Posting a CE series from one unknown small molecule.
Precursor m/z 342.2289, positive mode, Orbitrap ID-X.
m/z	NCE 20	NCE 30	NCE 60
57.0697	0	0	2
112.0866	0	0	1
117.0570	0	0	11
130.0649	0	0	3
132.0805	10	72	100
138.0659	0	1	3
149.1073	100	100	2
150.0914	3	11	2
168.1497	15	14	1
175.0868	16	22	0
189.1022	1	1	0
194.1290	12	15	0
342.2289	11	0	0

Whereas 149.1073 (C9H13N2+) is the most intense fragment under gentle conditions, 132.0805 (C9H10N+) prevails under harsh ones.
Which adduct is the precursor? [M+H]+. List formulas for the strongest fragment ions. 194.1290 C10H16N3O+; 175.0868 C10H11N2O+; 168.1497 C9H18N3+; 149.1073 C9H13N2+; 132.0805 C9H10N+; 117.0570 C8H7N+. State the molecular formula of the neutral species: C19H27N5O. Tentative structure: CCc1c(NC(=O)NC2CCCc3cccnc32)cnn1CC(C)C.
